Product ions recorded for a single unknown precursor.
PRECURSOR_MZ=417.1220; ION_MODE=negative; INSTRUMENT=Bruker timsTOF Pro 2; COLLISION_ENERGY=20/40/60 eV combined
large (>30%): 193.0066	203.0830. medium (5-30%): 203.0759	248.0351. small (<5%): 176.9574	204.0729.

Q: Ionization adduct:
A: [M+HCOO]-
Q: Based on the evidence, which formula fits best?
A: C20H21ClN2O3
Q: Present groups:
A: amide; benzene ring; aryl chloride
Q: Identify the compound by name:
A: 2-[2-(5-chloro-2,3-dihydro-1-benzofuran-7-yl)-N-[(1R)-1-phenylethyl]acetamido]acetamide
Q: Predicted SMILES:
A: CC(c1ccccc1)N(CC(N)=O)C(=O)Cc1cc(Cl)cc2c1OCC2
